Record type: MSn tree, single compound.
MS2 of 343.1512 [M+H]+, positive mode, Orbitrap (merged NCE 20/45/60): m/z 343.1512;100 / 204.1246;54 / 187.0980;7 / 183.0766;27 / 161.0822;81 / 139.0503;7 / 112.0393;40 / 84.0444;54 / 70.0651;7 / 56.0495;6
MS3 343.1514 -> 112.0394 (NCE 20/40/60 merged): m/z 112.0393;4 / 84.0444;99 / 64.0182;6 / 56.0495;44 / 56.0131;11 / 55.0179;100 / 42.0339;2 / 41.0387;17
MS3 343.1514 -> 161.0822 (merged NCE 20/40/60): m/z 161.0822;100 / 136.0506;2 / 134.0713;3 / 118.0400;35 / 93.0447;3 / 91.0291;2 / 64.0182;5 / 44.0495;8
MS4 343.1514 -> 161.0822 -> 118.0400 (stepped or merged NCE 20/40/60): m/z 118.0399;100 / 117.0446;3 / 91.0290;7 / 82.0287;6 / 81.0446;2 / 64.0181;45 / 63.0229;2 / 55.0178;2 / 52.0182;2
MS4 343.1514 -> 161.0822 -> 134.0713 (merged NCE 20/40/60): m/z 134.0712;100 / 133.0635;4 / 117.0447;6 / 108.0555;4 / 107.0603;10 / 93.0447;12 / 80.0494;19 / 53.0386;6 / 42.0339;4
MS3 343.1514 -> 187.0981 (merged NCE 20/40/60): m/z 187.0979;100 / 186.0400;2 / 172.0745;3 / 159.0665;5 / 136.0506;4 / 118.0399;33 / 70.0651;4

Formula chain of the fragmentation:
C16H19N6O3+ -(C11H13N5O)-> C5H6NO2+
C16H19N6O3+ -(C8H10N2O3)-> C8H9N4+ -(C2H5N)-> C6H4N3+
C16H19N6O3+ -(C8H10N2O3)-> C8H9N4+ -(CHN)-> C7H8N3+
C16H19N6O3+ -(C6H8N2O3)-> C10H11N4+
Q: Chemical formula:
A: C16H18N6O3
Q: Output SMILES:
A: O=C(CN1C(=O)CCC1=O)N1CCN(c2ncnc3[nH]ccc23)CC1
